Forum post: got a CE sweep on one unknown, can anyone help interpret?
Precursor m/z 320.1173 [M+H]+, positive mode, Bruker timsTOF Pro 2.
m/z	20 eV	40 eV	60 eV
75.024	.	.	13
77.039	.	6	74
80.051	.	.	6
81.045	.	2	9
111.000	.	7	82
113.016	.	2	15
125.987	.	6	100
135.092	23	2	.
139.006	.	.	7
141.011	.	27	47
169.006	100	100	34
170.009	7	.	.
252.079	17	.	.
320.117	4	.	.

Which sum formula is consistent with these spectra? C16H18ClN3O2. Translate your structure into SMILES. COc1cc(C(=O)N2CCCCC2c2cn[nH]c2)ccc1Cl. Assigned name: 1-(4-chloro-3-methoxybenzoyl)-2-(1H-pyrazol-4-yl)piperidine.
